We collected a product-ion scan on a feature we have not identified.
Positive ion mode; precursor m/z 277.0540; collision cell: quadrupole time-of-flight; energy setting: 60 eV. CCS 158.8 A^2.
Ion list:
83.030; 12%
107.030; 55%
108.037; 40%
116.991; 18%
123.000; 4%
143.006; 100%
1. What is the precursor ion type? [M+H]+
2. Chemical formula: C14H10ClFN2O
3. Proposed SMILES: C(c1ccc(F)cc1Cl)n1ccc(C)c(C#N)c1=O
